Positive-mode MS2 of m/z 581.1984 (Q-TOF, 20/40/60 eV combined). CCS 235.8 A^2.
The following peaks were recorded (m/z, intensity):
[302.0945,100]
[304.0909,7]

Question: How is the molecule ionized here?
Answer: [2M+Na]+
Question: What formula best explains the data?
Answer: C13H17N3O2S
